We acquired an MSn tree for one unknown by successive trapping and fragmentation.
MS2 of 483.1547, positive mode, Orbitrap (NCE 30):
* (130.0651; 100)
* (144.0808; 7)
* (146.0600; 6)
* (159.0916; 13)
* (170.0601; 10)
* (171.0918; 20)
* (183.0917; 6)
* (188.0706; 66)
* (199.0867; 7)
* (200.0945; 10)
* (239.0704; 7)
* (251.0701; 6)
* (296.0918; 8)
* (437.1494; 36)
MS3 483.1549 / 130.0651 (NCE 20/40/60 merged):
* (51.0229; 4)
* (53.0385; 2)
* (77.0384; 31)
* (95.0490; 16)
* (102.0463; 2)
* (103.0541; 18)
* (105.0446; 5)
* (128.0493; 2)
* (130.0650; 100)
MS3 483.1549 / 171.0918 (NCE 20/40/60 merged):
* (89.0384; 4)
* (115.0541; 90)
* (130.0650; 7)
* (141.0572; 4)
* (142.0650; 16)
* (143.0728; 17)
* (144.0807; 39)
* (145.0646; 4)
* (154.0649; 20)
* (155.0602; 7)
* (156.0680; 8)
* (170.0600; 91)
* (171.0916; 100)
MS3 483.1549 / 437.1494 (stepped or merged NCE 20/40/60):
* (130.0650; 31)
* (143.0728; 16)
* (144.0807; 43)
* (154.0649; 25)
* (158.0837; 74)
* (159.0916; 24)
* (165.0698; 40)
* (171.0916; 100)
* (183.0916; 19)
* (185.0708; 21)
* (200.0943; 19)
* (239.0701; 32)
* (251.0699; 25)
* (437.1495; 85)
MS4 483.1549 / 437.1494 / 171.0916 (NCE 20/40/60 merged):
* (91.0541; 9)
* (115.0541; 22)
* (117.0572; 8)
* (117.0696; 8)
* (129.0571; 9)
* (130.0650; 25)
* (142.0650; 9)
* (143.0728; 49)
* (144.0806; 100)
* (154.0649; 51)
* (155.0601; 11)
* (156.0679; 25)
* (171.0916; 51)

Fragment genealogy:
C28H23N2O6+, minus C19H15NO6 gives C9H8N+
C28H23N2O6+, minus C17H12O6 gives C11H11N2+
C28H23N2O6+, minus CH2O2 gives C27H21N2O4+, minus C16H10O4 gives C11H11N2+
- Which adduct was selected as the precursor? [M+H]+
- Empirical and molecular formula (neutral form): C28H22N2O6
- Any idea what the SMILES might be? O=C(COc1ccc2c(-c3ccccc3)cc(=O)oc2c1)NC(Cc1c[nH]c2ccccc12)C(=O)O
